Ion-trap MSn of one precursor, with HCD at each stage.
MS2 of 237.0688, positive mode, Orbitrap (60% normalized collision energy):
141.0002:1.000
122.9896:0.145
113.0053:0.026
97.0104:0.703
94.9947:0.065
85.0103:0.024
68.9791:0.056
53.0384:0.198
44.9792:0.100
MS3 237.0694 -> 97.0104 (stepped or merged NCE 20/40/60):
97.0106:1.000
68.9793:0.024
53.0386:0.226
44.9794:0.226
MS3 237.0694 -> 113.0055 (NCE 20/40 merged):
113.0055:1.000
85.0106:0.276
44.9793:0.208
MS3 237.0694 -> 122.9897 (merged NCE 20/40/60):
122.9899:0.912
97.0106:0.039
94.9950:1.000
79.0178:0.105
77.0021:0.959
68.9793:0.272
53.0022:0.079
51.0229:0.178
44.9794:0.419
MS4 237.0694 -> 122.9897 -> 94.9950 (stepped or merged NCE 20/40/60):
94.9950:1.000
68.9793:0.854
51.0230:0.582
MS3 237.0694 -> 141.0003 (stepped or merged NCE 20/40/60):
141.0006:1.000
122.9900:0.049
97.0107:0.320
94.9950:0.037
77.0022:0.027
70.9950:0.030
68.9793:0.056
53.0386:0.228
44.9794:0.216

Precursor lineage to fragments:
C11H13N2O2S+ -(C6H8N2O2)-> C5H5S+
C11H13N2O2S+ -(C6H8N2O)-> C5H5OS+
C11H13N2O2S+ -(C5H10N2O)-> C6H3OS+ -(CO)-> C5H3S+
C11H13N2O2S+ -(C5H8N2)-> C6H5O2S+
ADDUCT: [M+H]+
FORMULA: C11H12N2O2S
CLASS: Thiophenes / Thiophene carboxylic acids and derivatives
SMILES: Cc1cc(C)n(Cc2csc(C(=O)O)c2)n1
